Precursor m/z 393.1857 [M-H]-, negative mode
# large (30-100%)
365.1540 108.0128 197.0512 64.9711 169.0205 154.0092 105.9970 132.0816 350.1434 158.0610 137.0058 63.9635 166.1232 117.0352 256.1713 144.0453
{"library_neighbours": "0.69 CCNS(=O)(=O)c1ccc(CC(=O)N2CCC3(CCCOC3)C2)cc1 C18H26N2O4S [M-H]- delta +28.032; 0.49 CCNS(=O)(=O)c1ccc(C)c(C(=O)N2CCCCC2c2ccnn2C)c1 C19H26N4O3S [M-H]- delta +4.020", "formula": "C20H30N2O4S", "fragments": "365.1540 C18H25N2O4S-, 197.0512 C9H11NO2S-, 108.0128 C2H6NO2S-", "smiles": "CCNS(=O)(=O)c1ccc(CC(=O)N2CCC(C3CCCOC3)CC2)cc1", "instrument": "Bruker timsTOF Pro 2", "collision_energy": "60 eV", "ccs": "190.9"}
